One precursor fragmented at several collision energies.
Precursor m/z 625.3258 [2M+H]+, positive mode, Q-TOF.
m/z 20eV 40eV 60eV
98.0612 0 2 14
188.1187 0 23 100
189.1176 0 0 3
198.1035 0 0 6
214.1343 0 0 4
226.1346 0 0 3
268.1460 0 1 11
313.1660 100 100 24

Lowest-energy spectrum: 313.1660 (C17H21N4O2+) on top. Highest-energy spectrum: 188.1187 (C11H14N3+) on top.
Interpreted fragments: 313.1660 C17H21N4O2+; 268.1460 C16H18N3O+; 188.1187 C11H14N3+; 98.0612 C5H8NO+
Which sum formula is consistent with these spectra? C17H20N4O2
Can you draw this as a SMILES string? Cc1ccc(-n2nc(NC(=O)C3CCCC(=O)N3)cc2C)cc1
